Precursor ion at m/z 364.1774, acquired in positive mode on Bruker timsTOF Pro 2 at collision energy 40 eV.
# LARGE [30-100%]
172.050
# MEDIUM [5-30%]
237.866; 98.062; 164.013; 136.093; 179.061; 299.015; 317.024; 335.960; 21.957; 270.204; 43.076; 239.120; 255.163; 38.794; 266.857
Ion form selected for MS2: [M+H]+. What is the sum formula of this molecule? C20H21N5O2. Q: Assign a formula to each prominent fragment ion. 172.050 C9H6N3O+. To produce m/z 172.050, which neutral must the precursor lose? C11H16N2O. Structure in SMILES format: O=C(CN(C)C(=O)c1cnn(-c2ccccc2)n1)Nc1ccccc1CC. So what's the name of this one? N-(2-ethylphenyl)-2-[N-methyl-1-(2-phenyl-2H-1,2,3-triazol-4-yl)formamido]acetamide.
